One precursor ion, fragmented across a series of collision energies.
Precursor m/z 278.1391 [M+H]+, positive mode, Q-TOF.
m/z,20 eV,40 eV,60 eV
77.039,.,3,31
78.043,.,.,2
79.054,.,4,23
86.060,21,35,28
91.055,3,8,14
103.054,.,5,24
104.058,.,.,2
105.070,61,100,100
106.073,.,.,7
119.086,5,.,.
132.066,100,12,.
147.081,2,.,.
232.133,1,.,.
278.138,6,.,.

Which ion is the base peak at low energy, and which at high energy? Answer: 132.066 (C5H10NO3+) and 105.070 (C8H9+), respectively.
Which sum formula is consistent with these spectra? C15H19NO4
Which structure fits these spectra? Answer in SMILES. CC(CC(=O)N1CCOCC1C(=O)O)c1ccccc1
